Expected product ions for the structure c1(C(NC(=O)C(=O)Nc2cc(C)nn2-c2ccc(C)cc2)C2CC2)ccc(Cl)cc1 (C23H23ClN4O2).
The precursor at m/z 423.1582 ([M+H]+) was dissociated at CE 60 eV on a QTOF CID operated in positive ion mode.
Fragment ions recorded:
- Intense: 129.070 [C10H9+] 130.078 [C10H10+] 145.077 147.092 173.071 214.098 [C12H12N3O+]
- Moderate: 106.065 [C7H8N+] 115.055 [C9H7+] 118.066 [C8H8N+] 125.016 [C7H6Cl+] 128.063 [C10H8+] 130.065 [C9H8N+] 131.075 [C9H9N+] 146.071 156.070 158.048 159.092 [C10H11N2+] 171.093 174.068 199.075
